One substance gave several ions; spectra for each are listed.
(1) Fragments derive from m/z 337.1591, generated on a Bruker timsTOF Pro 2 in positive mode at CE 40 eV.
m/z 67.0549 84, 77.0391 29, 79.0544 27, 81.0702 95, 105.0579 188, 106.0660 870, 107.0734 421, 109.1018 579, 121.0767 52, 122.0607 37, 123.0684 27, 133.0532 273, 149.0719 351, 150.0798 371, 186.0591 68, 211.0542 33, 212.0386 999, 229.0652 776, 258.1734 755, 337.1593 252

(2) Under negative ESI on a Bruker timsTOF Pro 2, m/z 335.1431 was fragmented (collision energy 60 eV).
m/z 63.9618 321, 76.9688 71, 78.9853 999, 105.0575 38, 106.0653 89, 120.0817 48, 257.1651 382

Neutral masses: 336.1518 from 337.1591 as [M+H]+; 336.1504 from 335.1431 as [M-H]-.
1. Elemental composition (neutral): C17H24N2O3S
2. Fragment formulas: from the [M+H]+ precursor, 258.1734 C16H22N2O+; 212.0386 C9H10NO3S+; 109.1018 C8H13+; 107.0734 C7H9N+; 106.0660 C7H8N+
3. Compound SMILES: Cc1ccc(C(=O)NCC2CC3CCC2C3)cc1NS(C)(=O)=O
